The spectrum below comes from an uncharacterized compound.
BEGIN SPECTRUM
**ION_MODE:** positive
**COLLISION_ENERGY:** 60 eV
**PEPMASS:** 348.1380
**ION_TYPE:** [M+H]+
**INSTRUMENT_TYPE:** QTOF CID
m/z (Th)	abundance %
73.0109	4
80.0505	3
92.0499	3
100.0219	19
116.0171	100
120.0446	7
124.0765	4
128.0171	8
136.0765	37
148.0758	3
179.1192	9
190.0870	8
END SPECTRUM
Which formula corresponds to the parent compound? C17H21N3O3S. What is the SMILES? Cc1csc(=O)n1CCC(=O)N1CCN(c2ccccc2O)CC1.
